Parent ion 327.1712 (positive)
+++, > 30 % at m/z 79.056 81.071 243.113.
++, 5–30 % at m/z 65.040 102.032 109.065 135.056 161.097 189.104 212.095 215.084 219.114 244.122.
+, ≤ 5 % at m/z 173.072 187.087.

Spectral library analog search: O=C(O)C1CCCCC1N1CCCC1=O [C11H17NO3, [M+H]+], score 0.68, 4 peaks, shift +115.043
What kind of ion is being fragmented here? [M+H-CH3OH]+
Which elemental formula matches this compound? C20H26N2O4
What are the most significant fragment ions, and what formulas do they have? 244.122 C14H16N2O2+; 243.113 C14H15N2O2+; 219.114 C12H15N2O2+; 189.104 C11H13N2O+; 161.097 C11H13O+; 135.056 C7H7N2O+; 81.071 C6H9+; 79.056 C6H7+
Can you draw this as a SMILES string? COC1(c2nc(-c3ccc(OC4CCOCC4)cc3)no2)CCCCC1
MS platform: Bruker timsTOF Pro 2
Which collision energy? 40 eV
CCS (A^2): 188.9
